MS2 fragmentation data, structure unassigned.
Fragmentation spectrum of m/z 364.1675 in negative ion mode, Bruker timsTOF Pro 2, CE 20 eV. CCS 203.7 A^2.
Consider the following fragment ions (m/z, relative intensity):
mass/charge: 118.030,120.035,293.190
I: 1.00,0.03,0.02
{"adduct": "[M-H]-", "formula": "C21H23N3O3", "smiles": "COc1ccc(NC(=O)C2CCCN2CCOc2cccc(C#N)c2)cc1"}
